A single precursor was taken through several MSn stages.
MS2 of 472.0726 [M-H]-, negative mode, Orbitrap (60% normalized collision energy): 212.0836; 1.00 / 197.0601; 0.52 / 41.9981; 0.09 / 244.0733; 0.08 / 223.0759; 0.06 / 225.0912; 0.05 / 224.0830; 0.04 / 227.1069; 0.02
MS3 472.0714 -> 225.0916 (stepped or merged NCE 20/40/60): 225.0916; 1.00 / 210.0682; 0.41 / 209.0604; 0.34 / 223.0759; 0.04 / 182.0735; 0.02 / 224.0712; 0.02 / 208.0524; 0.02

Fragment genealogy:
C24H20Cl2NO5- -(C9H7Cl2NO3)-> C15H13O2-
{"formula": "C24H21Cl2NO5", "class": "Organic acids and derivatives > Carboxylic acids and derivatives > Amino acids, peptides, and analogues", "smiles": "COc1cccc(OC)c1-c1ccc(CC(NC(=O)c2c(Cl)cccc2Cl)C(=O)O)cc1"}
